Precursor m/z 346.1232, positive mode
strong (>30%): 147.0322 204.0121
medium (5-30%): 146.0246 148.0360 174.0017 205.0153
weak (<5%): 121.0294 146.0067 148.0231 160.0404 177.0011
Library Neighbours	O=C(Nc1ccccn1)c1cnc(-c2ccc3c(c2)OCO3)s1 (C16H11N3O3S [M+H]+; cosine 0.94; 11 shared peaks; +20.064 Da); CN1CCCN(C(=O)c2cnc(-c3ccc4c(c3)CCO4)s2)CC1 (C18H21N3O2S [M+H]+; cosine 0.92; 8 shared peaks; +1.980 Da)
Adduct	[M+H]+
Neutral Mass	345.1147
Formula	C17H19N3O3S
Fragments	204.0121 C10H6NO2S+, 174.0017 C9H4NOS+, 146.0067 C8H4NS+, 121.0294 C7H5O2+
Rdbe	10
Name	N-(2-amino-1-cyclopropylethyl)-2-(1,3-dioxaindan-5-yl)-N-methyl-1,3-thiazole-5-carboxamide
Smiles	CN(C(=O)c1cnc(-c2ccc3c(c2)OCO3)s1)C(CN)C1CC1
Instrument	Bruker timsTOF Pro 2
Collision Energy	60 eV
Ccs	189.5
